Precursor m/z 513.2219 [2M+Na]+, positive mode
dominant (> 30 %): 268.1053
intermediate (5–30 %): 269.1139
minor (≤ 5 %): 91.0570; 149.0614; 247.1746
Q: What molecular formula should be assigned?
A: C13H15N3O2
Q: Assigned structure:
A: N#Cc1cccc(NCC(=O)N2CCOCC2)c1
Q: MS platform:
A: Bruker timsTOF Pro 2
Q: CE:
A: 20/40/60 eV combined
